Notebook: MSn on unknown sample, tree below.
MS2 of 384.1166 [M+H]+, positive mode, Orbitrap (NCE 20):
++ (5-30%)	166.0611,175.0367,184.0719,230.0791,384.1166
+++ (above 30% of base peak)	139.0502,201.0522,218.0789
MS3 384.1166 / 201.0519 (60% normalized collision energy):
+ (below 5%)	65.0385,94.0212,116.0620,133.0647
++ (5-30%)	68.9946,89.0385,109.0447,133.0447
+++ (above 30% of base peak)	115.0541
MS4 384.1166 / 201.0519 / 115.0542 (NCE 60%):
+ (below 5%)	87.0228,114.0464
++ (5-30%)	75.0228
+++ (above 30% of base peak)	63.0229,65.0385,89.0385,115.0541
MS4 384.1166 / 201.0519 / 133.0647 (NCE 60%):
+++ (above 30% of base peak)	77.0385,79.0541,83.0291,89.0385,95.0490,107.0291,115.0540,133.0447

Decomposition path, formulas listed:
C17H17F3N3O4+, minus C7H9N3O3 gives C10H8F3O+, minus CHF3O gives C9H7+
Deduce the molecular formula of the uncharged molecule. C17H16F3N3O4
2D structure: COC(=O)c1cnn(CC(=O)NC2(c3ccc(OC(F)(F)F)cc3)CC2)c1
